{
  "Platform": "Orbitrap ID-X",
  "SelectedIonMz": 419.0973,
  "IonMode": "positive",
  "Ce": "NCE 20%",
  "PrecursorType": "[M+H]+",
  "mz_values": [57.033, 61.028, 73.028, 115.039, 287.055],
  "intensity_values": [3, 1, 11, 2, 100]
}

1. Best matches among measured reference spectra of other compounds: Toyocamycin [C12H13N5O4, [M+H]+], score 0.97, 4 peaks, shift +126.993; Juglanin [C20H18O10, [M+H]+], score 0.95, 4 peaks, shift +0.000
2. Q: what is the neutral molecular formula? C20H18O10
3. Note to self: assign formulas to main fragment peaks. 287.055 C15H11O6+, 73.028 C3H5O2+
4. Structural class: Flavonoids / Flavonoid glycosides
5. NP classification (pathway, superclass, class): Shikimates and Phenylpropanoids > Flavonoids
6. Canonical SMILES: O=c1c(OC2OCC(O)C(O)C2O)c(-c2ccc(O)cc2)oc2cc(O)cc(O)c12
7. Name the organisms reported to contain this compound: Rosa gallica, Rosa chinensis
